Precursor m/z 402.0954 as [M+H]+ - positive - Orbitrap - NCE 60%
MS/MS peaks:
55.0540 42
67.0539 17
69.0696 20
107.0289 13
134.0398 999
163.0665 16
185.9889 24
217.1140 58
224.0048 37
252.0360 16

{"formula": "C19H17ClFN5S", "smiles": "N#Cc1cc(CN2CCC(Nc3ncnc4sc(Cl)cc34)CC2)ccc1F"}
